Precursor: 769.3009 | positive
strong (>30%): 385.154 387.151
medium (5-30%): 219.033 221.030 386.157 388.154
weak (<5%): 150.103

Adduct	[2M+H]+
Neutral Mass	384.1465
Formula	C19H21ClN6O
Smiles	Clc1ccccc1Cn1cc(C(=O)NCc2nnc3n2CCCCC3)cn1
Instrument	Bruker timsTOF Pro 2
Collision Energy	20/40/60 eV combined
Ccs	263.7
